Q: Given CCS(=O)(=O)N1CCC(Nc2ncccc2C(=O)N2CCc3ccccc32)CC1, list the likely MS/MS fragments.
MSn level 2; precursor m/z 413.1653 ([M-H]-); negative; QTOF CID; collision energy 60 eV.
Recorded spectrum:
79.981 (187), 92.050 (299), 93.002 (108), 93.047 (842), 116.050 (999), 118.066 (278), 119.060 (506), 145.042 (346), 145.046 (70), 145.052 (87), 145.078 (77), 147.093 (588), 158.045 (117), 176.116 (63), 220.086 (56), 236.079 (220), 238.095 (58), 238.102 (86), 264.114 (567), 321.172 (112)
Collision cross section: 193.5
